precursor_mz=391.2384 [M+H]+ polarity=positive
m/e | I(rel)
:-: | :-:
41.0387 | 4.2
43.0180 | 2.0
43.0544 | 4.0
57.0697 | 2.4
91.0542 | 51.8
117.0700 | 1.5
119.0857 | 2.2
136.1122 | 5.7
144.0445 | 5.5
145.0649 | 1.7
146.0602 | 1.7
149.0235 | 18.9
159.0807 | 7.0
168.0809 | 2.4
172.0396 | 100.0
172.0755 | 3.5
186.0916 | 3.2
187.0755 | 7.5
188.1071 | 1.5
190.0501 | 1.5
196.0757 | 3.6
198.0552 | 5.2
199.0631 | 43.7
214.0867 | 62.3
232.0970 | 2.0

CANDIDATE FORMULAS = C25H30N2O2 (+1.0 ppm), C22H31FN2O3 (-1.9 ppm), C23H35O3P (-3.2 ppm), C17H34F4N2OS (-4.3 ppm); 24 CHNOPSFCl formulas within 5 ppm
FORMULA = C25H30N2O2
FRAGMENTS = 214.0867 C13H12NO2+, 159.0807 C11H11O+, 91.0542 C7H7+
CLASS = Cinnamic acids and derivatives / Hydroxycinnamic acids and derivatives
SMILES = CC(C)c1cc(C=C(C#N)C(=O)NCCCc2ccccc2)cc(C(C)C)c1O
INSTRUMENT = Orbitrap ID-X
COLLISION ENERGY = 60% (normalized)
